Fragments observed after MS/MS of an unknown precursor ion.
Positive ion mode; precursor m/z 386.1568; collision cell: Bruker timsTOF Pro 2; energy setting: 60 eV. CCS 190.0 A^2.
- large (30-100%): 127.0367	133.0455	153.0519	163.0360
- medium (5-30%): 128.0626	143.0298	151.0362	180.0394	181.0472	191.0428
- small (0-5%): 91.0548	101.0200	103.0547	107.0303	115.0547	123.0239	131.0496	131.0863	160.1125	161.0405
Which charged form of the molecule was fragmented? [M+H]+. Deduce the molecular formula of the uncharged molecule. C22H21F2NO3. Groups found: carboxylic acid; amide; benzene ring; piperidine; aryl fluoride. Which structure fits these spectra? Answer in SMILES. O=C(C1CC1c1cccc(F)c1F)N1CCC(C(=O)O)(c2ccccc2)CC1. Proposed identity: 1-[2-(2,3-difluorophenyl)cyclopropanecarbonyl]-4-phenylpiperidine-4-carboxylic acid.
